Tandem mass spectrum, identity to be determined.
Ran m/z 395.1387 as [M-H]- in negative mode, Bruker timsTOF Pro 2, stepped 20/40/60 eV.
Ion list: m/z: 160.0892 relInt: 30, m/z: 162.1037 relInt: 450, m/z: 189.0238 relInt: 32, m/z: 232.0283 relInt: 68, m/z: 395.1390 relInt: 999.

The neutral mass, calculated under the [M-H]- assumption, is 395.1387 + 1.0073 = 396.1460 Da.
Elemental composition C20H21ClN6O (-1.4 ppm, RDBE 13), picked from 136 formulas within 10 ppm.
How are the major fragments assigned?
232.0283 C11H7ClN3O-, loss of C9H13N3
189.0238 C10H6ClN2-, loss of C10H14N4O
162.1037 C9H12N3-, loss of C11H8ClN3O
What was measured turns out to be Cc1cc(NC(=O)N2CCC(c3ccncn3)CC2)nn1-c1ccc(Cl)cc1, i.e. C20H21ClN6O.
